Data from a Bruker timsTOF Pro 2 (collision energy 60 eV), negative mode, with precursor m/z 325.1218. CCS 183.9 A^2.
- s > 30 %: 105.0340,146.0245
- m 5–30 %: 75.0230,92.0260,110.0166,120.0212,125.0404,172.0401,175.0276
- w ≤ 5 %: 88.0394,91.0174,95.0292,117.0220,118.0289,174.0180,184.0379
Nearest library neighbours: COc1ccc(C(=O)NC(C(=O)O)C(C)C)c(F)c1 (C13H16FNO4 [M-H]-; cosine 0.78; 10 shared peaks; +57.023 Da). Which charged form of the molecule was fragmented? [M-H]-. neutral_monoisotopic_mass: 326.1278. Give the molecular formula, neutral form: C15H19FN2O5. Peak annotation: 175.0276 C9H5NO3-, 172.0401 C10H6NO2-, 146.0245 C8H4NO2-, 105.0340 C7H5O-, 75.0230 C6H3-. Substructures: carboxylic acid; amide; alcohol; methoxy; tertiary amine; benzene ring; pyrrolidine. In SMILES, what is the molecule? COc1ccc(C(=O)N2CC(O)C(N(C)CC(=O)O)C2)c(F)c1.
